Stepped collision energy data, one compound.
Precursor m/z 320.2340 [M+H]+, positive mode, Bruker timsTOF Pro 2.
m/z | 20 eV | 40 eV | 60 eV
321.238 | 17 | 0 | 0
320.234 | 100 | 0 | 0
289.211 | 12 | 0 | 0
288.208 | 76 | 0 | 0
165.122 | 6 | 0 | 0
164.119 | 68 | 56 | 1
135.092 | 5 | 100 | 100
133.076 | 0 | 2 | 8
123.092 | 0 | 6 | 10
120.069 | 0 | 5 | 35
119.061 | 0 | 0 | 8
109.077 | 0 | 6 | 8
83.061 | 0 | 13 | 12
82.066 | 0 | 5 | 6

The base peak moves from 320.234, C18H30N3O2+, at the lowest energy to 135.092, C8H11N2+, at the highest.
fragments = 288.208 C17H26N3O+, 164.119 C9H14N3+, 135.092 C8H11N2+, 120.069 C7H8N2+, 83.061 C4H7N2+
formula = C18H29N3O2
smiles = CC(C)(CC(=O)N1CCC(OC)(c2nccn2C)CC1)C1CC1
